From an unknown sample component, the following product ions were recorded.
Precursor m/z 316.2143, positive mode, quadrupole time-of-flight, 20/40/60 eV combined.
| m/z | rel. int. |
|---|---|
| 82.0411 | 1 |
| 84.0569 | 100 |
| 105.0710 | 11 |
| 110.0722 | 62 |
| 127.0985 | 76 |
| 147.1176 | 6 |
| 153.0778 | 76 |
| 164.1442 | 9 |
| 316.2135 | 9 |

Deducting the [M+H]+ adduct from the precursor gives 316.2143 - 1.0073 = 315.2070 Da.
Within 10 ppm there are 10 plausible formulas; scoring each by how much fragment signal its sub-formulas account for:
C14H26FN5O2 -0.1 ppm, 67%
C15H30N3O2P -1.7 ppm, 26%
C17H25N5O +3.5 ppm, 67%
C14H29N5OS -7.2 ppm, 67%
Tie-break: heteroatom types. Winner C17H25N5O (+3.5 ppm, RDBE 8); runner-up C14H26FN5O2 needs more element kinds.
Fragment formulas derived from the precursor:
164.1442 C11H18N+, loss of C6H8N4O
153.0778 C6H9N4O+, loss of C11H17N
127.0985 C5H11N4+, loss of C12H15NO
110.0722 C5H8N3+, loss of C12H18N2O
84.0569 C3H6N3+, loss of C14H20N2O
Substructures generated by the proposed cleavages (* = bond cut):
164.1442 *NCC(C)(C)c1cccc(C)c1
153.0778 *C(=O)NC(C)c1nncn1C
127.0985 *NC(C)c1nncn1C
110.0722 *C(C)c1nncn1C
We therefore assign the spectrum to Cc1cccc(C(C)(C)CNC(=O)NC(C)c2nncn2C)c1, a compound of formula C17H25N5O.
